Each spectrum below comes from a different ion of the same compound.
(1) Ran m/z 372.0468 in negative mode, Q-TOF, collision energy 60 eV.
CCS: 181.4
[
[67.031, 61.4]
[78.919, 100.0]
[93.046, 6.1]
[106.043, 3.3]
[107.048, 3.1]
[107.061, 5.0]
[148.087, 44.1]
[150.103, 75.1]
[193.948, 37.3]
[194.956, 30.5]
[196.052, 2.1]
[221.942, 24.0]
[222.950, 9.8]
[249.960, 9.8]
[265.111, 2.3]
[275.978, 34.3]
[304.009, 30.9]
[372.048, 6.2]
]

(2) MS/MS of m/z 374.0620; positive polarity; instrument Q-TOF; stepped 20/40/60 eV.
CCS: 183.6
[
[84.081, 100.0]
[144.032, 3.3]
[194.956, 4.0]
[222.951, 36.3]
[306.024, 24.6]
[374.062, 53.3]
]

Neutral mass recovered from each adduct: 373.0541 from 372.0468 as [M-H]-; 373.0547 from 374.0620 as [M+H]+.
Formula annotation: C16H16BrN5O. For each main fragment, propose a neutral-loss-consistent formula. from the [M-H]- precursor, 193.948 C7H3BrN2-, 150.103 C8H12N3-, 148.087 C8H10N3-, 78.919 Br-, 67.031 C3H3N2-. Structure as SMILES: O=C(c1c[nH]c2ncc(Br)cc12)N1CCCC(n2ccnc2)C1. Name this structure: 1-{5-bromo-1H-pyrrolo[2,3-b]pyridine-3-carbonyl}-3-(1H-imidazol-1-yl)piperidine.
